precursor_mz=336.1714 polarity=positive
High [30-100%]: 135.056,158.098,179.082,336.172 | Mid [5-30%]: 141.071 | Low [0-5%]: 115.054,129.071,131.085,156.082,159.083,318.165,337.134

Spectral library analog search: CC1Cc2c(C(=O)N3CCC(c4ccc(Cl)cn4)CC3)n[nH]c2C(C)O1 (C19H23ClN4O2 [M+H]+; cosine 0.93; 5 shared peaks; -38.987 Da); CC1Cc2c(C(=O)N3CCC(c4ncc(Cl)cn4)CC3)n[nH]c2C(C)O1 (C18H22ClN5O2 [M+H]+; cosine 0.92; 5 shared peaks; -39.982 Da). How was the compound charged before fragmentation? [M+H]+. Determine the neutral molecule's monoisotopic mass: 335.1634. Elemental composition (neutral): C20H21N3O2. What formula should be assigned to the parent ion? C20H22N3O2+. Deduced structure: Cc1cc(C(=O)N2CCCCC2c2ccccc2)c2c(C)noc2n1. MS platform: Bruker timsTOF Pro 2. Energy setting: stepped 20/40/60 eV. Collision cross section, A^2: 185.6.
